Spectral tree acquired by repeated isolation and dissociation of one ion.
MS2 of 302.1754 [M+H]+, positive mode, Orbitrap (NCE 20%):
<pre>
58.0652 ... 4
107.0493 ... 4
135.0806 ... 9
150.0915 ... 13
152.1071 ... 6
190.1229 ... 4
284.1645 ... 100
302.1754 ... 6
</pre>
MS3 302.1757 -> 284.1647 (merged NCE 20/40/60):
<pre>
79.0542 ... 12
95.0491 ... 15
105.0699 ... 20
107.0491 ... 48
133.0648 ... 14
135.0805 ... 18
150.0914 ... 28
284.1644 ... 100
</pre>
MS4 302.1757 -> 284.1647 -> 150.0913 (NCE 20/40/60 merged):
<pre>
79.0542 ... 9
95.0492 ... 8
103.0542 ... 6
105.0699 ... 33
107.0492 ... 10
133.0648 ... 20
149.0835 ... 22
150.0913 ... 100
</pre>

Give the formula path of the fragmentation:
C18H24NO3+ -(H2O)-> C18H22NO2+ -(C9H10O)-> C9H12NO+
Formula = C18H23NO3
Class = Benzenoids > Benzene and substituted derivatives > Phenylpropanes
Smiles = CC(COc1ccccc1)NC(C)C(O)c1ccc(O)cc1
Name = isoxsuprine
